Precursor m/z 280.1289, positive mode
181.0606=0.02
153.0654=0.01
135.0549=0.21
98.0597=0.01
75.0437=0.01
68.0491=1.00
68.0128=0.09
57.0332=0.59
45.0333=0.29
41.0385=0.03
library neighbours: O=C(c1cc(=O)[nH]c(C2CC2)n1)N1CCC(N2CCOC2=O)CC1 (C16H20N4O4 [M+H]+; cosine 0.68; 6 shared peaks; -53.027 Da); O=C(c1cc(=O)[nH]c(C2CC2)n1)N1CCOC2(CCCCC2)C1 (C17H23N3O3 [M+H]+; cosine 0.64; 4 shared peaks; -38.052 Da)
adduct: [M+H]+
neutral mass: 279.1219
candidate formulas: C11H19F2N3OS (-0.2 ppm), C13H17N3O4 (-1.0 ppm), C8H18ClN7O2 (+2.1 ppm), C13H23ClFNS (-2.7 ppm), C8H17F4N3O3 (+3.7 ppm); 6 CHNOPSFCl formulas within 5 ppm
formula: C13H17N3O4
smiles: O=C(NCC1COCCO1)c1cc(=O)[nH]c(C2CC2)n1
instrument: Orbitrap ID-X
collision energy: NCE 60%
